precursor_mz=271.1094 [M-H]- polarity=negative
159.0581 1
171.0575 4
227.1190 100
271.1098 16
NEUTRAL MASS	272.1161
CANDIDATE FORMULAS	C7H18ClFN6O2 (+1.1 ppm), C15H16N2O3 (+2.1 ppm), C13H21O4P (-3.9 ppm), C9H17N6O2P (+5.9 ppm), C11H22ClFO4 (-8.8 ppm); 27 CHNOPSFCl formulas within 10 ppm
FORMULA	C15H16N2O3
FRAGMENTS	227.1190 C14H15N2O-; 171.0575 C10H7N2O-
SMILES	O=C(O)CC1CCCN1C(=O)c1ccc2[nH]ccc2c1
INSTRUMENT	Bruker timsTOF Pro 2
COLLISION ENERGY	20 eV
CCS	173.9
